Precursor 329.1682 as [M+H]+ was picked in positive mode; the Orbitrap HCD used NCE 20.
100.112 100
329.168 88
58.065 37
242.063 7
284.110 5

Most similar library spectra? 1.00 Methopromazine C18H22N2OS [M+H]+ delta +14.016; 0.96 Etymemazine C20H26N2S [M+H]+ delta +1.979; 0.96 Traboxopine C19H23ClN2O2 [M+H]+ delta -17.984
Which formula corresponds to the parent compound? C19H24N2OS
Fragment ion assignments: 284.110 C17H18NOS+, 242.063 C14H12NOS+, 100.112 C6H14N+, 58.065 C3H8N+
Identify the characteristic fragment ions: 58.065 = dimethyliminium
Identified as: Levomepromazine
What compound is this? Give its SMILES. COc1ccc2c(c1)N(CC(C)CN(C)C)c1ccccc1S2
